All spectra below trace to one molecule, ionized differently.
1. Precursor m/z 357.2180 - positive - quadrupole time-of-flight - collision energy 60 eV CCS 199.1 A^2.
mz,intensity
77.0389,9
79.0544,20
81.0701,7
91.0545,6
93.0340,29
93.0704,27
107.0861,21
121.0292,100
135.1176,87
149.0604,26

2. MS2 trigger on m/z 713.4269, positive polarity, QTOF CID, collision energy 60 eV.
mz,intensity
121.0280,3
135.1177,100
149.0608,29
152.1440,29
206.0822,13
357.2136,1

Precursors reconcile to 356.2107 from 357.2180 as [M+H]+, 356.2098 from 713.4269 as [2M+H]+.
{"formula": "C21H28N2O3", "fragments": "from the [M+H]+ precursor, 149.0604 C9H9O2+; 135.1176 C10H15+; 121.0292 C7H5O2+; 93.0704 C7H9+; 93.0340 C6H5O+", "smiles": "CCOc1ccc(C(=O)NCC(=O)NC23CC4CC(CC(C4)C2)C3)cc1"}
